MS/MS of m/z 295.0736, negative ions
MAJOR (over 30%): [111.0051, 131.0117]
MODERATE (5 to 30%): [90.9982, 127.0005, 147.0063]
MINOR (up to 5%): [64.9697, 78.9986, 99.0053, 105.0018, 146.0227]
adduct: [M-H]-
candidate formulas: C9H9F5N6 (0.0 ppm), C11H15F3N2O2S (+0.8 ppm), C13H16ClF3O2 (+6.0 ppm); 50 CHNOPSFCl formulas within 10 ppm
formula: C11H15F3N2O2S
precursor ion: C11H14F3N2O2S-
fragments: 131.0117 C6H2F3-; 111.0051 C6HF2-; 90.9982 C6F-
smiles: CCCC(N)CNS(=O)(=O)c1cc(F)c(F)c(F)c1
name: N-(2-aminopentyl)-3,4,5-trifluorobenzene-1-sulfonamide
instrument: Bruker timsTOF Pro 2
collision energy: 60 eV
ccs: 160.8
